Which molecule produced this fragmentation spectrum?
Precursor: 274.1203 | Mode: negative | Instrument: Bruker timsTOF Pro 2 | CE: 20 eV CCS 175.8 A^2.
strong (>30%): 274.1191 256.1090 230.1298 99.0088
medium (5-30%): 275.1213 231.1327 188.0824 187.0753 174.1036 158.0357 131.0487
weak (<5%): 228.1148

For [M-H]- the neutral molecule weighs 274.1203 + 1.0073 = 275.1276.
16 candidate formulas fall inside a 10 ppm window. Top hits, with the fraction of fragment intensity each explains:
C11H18FN3O4 -2.0 ppm, 72%
C14H17N3O3 +2.1 ppm, 96%
C10H21F3NO2P +5.0 ppm, 63%
C8H18N7O2P +5.9 ppm, 72%
C9H17F4N3O2 +6.9 ppm, 72%
On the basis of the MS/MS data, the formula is C14H17N3O3 (+2.1 ppm; 8 rings and double bonds).
Interpreting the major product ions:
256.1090 C14H14N3O2-, loss of water (H2O)
230.1298 C13H16N3O-, loss of carbon dioxide (CO2)
188.0824 C10H10N3O-, loss of C4H6O2
174.1036 C10H12N3-, loss of C4H4O3
158.0357 C8H4N3O-, loss of C6H12O2
99.0088 C4H3O3-, loss of C10H13N3
Interpreted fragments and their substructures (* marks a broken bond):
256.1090 *C(=O)CCC(=O)Nc1ccc2cn(C(C)C)nc2c1
230.1298 *CCC(=O)Nc1ccc2cn(C(C)C)nc2c1
174.1036 *Nc1ccc2cn(C(C)C)nc2c1
158.0357 *C(=O)Nc1ccc2cn(*)nc2c1
Confirmed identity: 3-{[2-(propan-2-yl)-2H-indazol-6-yl]carbamoyl}propanoic acid, C14H17N3O3, CC(C)n1cc2ccc(NC(=O)CCC(=O)O)cc2n1
